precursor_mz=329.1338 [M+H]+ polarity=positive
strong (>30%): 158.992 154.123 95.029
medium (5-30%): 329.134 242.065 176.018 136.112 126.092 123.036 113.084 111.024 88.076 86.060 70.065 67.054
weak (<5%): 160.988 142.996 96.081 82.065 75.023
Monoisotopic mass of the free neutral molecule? 328.1257. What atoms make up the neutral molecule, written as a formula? C15H21FN2O3S. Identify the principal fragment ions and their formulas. 176.018 C6H7FNO2S+, 158.992 C6H4FO2S+, 154.123 C9H16NO+, 136.112 C9H14N+, 95.029 C6H4F+. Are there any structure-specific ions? 70.065 = pyrrolinium (proline/pyrrolidine immonium). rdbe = 6. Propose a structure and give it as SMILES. O=S(=O)(NC1CCCC1N1CCC(O)C1)c1ccccc1F. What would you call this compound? 2-fluoro-N-[(1R,2S)-2-(3-hydroxypyrrolidin-1-yl)cyclopentyl]benzene-1-sulfonamide. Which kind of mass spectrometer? Bruker timsTOF Pro 2. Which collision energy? 40 eV. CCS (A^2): 170.6.
